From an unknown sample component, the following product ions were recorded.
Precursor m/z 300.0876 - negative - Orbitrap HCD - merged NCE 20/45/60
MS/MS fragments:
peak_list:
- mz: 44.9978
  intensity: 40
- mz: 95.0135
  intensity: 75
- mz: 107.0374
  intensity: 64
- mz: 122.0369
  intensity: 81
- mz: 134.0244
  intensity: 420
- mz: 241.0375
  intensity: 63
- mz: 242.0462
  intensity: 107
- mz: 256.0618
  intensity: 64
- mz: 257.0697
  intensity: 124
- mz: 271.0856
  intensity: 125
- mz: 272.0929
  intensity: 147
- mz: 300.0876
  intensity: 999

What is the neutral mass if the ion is [M-H]-? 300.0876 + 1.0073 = 301.0949 Da.
Candidates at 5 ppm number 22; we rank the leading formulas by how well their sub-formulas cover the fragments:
C14H17F2NO2S +0.2 ppm, 100%
C16H15NO5 -0.5 ppm, 100%
C9H15N7O3S -2.8 ppm, 100%
C11H16ClN5O3 +2.4 ppm, 90%
C13H16FNO6 -4.3 ppm, 87%
Tie-break: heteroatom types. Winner C16H15NO5 (-0.5 ppm, RDBE 10); runner-up C9H15N7O3S needs more element kinds.
Candidate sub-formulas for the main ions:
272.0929 C15H14NO4-, loss of carbon monoxide (CO)
271.0856 C15H13NO4-, loss of CHO
257.0697 C14H11NO4-, loss of C2H3O
242.0462 C13H8NO4-, loss of C3H6O
134.0244 C7H4NO2-, loss of C9H10O3
Proposed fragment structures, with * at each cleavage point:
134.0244 *Nc1ccc2c(c1)OCO2
These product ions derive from c1c(NC(=O)c2cc(OC)cc(OC)c2)ccc2c1OCO2, molecular formula C16H15NO5.
